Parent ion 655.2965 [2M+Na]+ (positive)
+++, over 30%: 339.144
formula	C16H20N4O3
instrument	Bruker timsTOF Pro 2
collision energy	20 eV
ccs	247.4
